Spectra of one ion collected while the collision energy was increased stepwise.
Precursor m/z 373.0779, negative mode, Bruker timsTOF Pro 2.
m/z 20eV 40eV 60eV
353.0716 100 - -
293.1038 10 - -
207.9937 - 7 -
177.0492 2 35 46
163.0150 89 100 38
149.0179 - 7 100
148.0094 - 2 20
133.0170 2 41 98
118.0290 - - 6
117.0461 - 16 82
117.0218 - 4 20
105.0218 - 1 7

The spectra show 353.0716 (C17H13N4O3S-) as the strongest signal at low energy, with 149.0179 (C7H5N2S-) taking its place at high energy.
Adduct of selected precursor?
[M-H]-
State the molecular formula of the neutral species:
C17H15FN4O3S
Structure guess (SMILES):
CCn1c(SCC(=O)Nc2cc([N+](=O)[O-])ccc2F)nc2ccccc21
